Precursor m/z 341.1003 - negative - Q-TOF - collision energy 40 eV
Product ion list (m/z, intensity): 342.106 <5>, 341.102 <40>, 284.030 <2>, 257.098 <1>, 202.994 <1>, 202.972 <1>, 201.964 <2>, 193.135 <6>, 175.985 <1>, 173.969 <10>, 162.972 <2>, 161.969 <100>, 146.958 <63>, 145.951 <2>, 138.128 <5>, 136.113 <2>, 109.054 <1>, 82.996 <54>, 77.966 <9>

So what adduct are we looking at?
[M-H]-
Report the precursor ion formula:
C15H21N2O3S2-
Which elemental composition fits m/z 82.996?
C4H3S-
Formula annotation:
C15H22N2O3S2
Which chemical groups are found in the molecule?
amide, sulfonamide, thiophene
Proposed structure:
CC(C)(C)C1=CCN(C(=O)CNS(=O)(=O)c2cccs2)CC1
